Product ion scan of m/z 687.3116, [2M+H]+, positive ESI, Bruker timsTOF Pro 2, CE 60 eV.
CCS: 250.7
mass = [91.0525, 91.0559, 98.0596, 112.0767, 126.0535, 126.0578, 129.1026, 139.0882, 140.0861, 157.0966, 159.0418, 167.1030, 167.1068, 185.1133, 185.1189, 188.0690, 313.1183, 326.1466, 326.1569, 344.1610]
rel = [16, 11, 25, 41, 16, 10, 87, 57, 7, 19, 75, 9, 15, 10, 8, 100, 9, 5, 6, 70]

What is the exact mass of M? 343.1508. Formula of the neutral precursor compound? C16H20F3N3O2. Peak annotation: 159.0418 C8H6F3+, 157.0966 C7H13N2O2+, 129.1026 C6H13N2O+, 112.0767 C6H10NO+, 98.0596 C5H8NO+, 91.0525 C7H7+. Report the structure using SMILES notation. O=C1CCC(NC(=O)CNC(c2ccccc2)C(F)(F)F)CN1C. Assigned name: N-(1-methyl-6-oxopiperidin-3-yl)-2-[(2,2,2-trifluoro-1-phenylethyl)amino]acetamide.
